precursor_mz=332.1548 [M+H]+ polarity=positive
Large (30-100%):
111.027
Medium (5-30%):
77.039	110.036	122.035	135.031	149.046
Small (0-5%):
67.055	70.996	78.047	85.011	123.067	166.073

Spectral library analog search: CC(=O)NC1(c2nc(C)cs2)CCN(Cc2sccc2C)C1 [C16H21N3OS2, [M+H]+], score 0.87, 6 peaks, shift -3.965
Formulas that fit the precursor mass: C14H26N3O2PS (-2.4 ppm), C16H21N5OS (+2.5 ppm), C14H23FN3O3P (+4.3 ppm), C13H25N5OS2 (-7.6 ppm); 43 CHNOPSFCl formulas within 10 ppm
Determine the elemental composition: C16H21N5OS
Proposed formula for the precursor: C16H22N5OS+
MS2 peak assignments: 149.046 C6H5N4O+; 135.031 C5H3N4O+; 111.027 C6H7S+
Write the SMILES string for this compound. c1(C)ccsc1CN(C)c1nc2c(cnn2C(C)(C)C)c(=O)[nH]1
Identify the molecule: 1-tert-butyl-6-{methyl[(3-methylthiophen-2-yl)methyl]amino}-1H,4H,5H-pyrazolo[3,4-d]pyrimidin-4-one
MS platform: Bruker timsTOF Pro 2
Collision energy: 60 eV
CCS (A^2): 179.9
